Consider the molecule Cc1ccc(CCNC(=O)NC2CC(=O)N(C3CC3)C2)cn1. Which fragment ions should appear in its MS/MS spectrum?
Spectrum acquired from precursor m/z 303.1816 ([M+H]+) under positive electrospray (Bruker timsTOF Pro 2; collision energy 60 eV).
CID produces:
<peaks>
68.050/0.11 C4H6N+,
77.039/0.13 C6H5+,
78.037/0.02,
79.055/0.05 C6H7+,
80.050/0.06 C5H6N+,
82.066/0.07 C5H8N+,
84.045/0.02 C4H6NO+,
91.055/0.02 C7H7+,
92.050/0.15 C6H6N+,
94.066/0.02 C6H8N+,
96.045/0.03 C5H6NO+,
96.081/0.30 C6H10N+,
104.050/0.02 C7H6N+,
106.066/0.22 C7H8N+,
107.073/1.00 C7H9N+,
119.073/0.02 C8H9N+,
120.081/0.80 C8H10N+,
124.076/0.09 C7H10NO+,
163.087/0.23 C9H11N2O+
</peaks>
CCS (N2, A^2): 165.1
